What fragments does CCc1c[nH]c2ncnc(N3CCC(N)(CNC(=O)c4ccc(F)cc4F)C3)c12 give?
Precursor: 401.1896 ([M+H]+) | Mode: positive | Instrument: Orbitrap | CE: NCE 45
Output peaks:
#Product m/z | INTENSITY
82.065 | 2
141.015 | 8
163.098 | 6
175.098 | 8
215.130 | 3
227.129 | 100
